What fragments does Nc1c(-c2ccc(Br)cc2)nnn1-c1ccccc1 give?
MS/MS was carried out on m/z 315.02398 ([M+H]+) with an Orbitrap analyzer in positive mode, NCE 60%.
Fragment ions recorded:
strong (>30%): 208.09958 207.09168 180.08078 104.04936 95.04904
medium (5-30%): 270.99905 131.06032 119.06031
